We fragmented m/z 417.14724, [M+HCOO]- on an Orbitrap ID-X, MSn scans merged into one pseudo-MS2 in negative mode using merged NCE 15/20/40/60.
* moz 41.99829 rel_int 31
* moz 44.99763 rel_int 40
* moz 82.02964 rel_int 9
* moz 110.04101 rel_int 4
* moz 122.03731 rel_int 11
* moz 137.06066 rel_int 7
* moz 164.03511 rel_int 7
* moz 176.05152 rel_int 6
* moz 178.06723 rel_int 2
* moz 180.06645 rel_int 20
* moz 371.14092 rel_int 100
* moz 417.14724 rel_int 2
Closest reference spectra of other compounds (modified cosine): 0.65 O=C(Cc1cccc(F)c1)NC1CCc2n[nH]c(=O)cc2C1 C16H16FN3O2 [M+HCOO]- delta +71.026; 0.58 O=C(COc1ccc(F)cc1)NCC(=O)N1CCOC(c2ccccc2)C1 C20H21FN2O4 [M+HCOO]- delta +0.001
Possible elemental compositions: C20H21FN2O4 (+1.3 ppm), C16H26ClN4O2P (+2.3 ppm), C18H26FO5P (-3.1 ppm), C10H22F2N8O3S (-3.6 ppm), C15H30ClFN2OS2 (+4.9 ppm); 47 CHNOPSFCl formulas within 5 ppm
Proposed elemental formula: C20H21FN2O4
What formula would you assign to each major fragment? 371.14092 C20H20FN2O4-, 180.06645 C9H10NO3-, 122.03731 C7H6O2-, 82.02964 C4H4NO-, 41.99829 CNO-
Substructure-indicative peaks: 41.99829 = cyanate
Which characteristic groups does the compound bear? amide, lactam, methoxy, benzene ring, aryl fluoride
Give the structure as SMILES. COc1cc(OC)cc(C(=O)NCC2CC(=O)N(c3ccc(F)cc3)C2)c1
